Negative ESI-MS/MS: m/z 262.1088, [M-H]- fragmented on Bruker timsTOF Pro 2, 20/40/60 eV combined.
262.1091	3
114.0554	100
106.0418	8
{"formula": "C14H17NO4", "fragments": "114.0554 C5H8NO2-, 106.0418 C7H6O-", "name": "1-[2-(4-methoxyphenyl)acetyl]pyrrolidine-3-carboxylic acid", "smiles": "COc1ccc(CC(=O)N2CCC(C(=O)O)C2)cc1"}
